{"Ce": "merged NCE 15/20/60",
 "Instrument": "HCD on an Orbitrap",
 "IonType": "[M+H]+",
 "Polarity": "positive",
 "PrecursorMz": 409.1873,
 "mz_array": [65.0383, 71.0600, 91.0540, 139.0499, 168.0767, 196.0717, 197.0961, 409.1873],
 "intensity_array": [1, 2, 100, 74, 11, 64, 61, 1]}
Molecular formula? C22H24N4O4
Structure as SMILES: c1c(C(=O)NCC(=O)NCc2ccc(OCc3ccccc3)cc2)c(OC)nn1C
